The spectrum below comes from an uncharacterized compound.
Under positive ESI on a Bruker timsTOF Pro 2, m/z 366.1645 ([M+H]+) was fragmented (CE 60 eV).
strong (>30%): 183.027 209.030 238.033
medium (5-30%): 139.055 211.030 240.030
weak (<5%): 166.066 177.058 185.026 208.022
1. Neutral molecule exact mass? 365.1562
2. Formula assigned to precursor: C21H24N3OS+
3. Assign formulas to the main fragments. 238.033 C14H8NOS+, 209.030 C13H7NS+, 208.022 C13H6NS+, 183.027 C12H7S+
4. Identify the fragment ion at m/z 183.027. C12H7S+
5. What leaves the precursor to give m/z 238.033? C7H16N2
6. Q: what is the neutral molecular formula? C21H23N3OS
7. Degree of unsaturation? 12
8. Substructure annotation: amide; tertiary amine; nitrile; benzene ring; piperidine
9. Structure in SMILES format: CN(C)C1CCCN(C(=O)c2ccccc2Sc2ccccc2C#N)C1
